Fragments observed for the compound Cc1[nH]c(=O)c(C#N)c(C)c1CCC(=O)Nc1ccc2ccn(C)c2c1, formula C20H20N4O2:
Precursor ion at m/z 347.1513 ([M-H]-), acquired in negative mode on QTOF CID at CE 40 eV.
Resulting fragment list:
130.0540:37 145.0774:100 147.0563:29 159.0565:66 160.0641:56 199.0495:7 201.0677:100 347.1511:4
